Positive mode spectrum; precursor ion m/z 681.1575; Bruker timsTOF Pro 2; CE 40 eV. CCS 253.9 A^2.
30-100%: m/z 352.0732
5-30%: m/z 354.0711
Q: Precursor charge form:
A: [2M+Na]+
Q: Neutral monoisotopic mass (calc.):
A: 329.0834
Q: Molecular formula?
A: C16H15N3O3S
